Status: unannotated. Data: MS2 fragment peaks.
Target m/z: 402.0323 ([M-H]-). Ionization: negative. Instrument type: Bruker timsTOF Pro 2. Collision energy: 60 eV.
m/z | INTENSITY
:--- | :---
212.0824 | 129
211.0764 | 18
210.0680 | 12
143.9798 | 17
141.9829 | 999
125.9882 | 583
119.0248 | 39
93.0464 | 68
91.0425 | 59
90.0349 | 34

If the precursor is [M-H]-, then M = 402.0323 + 1.0073 = 403.0396 Da.
225 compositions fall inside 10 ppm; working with C18H14ClN3O4S (+0.6 ppm; RDBE 13).
What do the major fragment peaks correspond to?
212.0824 C12H10N3O-, loss of C6H3ClO3S
119.0248 C6H3N2O-, loss of C12H10ClNO3S
93.0464 C5H5N2-, loss of C13H8ClNO4S
91.0425 C6H5N-, loss of C12H8ClN2O4S
90.0349 C6H4N-, loss of C12H9ClN2O4S
Fragments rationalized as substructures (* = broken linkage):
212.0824 *Nc1cccc(C(=O)Nc2ccncc2)c1
119.0248 *C(=O)Nc1ccncc1
93.0464 *Nc1ccncc1
91.0425 *Nc1cccc(*)c1
Compound: O=C(Nc1ccncc1)c1cccc(NS(=O)(=O)c2cccc(Cl)c2O)c1; Formula: C18H14ClN3O4S
